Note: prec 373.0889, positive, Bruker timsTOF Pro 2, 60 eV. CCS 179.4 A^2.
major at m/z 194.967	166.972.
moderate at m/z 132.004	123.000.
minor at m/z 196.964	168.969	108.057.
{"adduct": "[M+H]+", "neutral_mass": "372.0812", "precursor_ion": "C18H18ClN4OS+", "formula": "C18H17ClN4OS", "rdbe": "12", "smiles": "O=C(c1sc2ccccc2c1Cl)N1CCCN(c2cccnn2)CC1", "name": "1-(3-chloro-1-benzothiophene-2-carbonyl)-4-(pyridazin-3-yl)-1,4-diazepane"}
